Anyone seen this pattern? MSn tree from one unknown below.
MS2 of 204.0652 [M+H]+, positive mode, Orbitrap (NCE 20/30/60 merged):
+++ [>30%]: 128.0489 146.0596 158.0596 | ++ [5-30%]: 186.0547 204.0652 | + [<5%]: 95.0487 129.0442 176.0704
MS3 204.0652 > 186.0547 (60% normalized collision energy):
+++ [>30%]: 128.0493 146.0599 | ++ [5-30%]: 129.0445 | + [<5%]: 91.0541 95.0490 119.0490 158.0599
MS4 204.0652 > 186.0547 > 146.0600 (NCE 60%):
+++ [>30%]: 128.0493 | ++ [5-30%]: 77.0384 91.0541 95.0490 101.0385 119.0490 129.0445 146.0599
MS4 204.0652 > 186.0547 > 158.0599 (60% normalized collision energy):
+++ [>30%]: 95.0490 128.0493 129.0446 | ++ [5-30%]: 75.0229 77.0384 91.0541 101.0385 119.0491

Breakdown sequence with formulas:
C11H10NO3+ -(H2O)-> C11H8NO2+ -(C2O)-> C9H8NO+
C11H10NO3+ -(H2O)-> C11H8NO2+ -(CO)-> C10H8NO+
Anyone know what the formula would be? C11H9NO3. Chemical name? 2-(1-OXOISOQUINOLIN-2(1H)-YL)ACETIC ACID. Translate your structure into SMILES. O=C(O)Cn1ccc2ccccc2c1=O.
